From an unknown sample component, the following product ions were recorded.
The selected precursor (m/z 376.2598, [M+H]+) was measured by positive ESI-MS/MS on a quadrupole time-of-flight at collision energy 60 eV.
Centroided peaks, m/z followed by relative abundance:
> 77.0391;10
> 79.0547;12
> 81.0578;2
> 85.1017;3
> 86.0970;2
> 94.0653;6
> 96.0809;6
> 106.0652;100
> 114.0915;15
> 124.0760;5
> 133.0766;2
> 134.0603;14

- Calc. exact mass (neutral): 375.2522
- Annotated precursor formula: C21H34N3O3+
- Annotate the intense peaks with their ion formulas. 134.0603 C8H8NO+, 114.0915 C6H12NO+, 106.0652 C7H8N+, 79.0547 C6H7+, 77.0391 C6H5+
- Write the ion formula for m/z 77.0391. C6H5+
- Going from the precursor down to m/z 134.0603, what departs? C13H26N2O2
- MolecularFormula: C21H33N3O3
- Total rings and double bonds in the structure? 7
- What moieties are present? amide, pyridine, morpholine
- What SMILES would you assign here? CCCC(CC)C(=O)N1CCOC(C)(CNC(=O)c2ccc(C)c(C)n2)C1
- Putative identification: N-{[4-(2-ethylpentanoyl)-2-methylmorpholin-2-yl]methyl}-5,6-dimethylpyridine-2-carboxamide
